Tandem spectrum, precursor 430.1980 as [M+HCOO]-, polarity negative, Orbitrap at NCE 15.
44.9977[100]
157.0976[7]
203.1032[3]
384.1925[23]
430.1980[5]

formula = C21H27N3O4
neutral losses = CH2O2 (formic acid from the adduct) to 384.1925
groups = amide, alcohol, methoxy, urea, benzene ring, pyrrolidine
smiles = CNC(=O)CC1CN(C(=O)NCCc2ccc(OC)c3ccccc23)CC1O
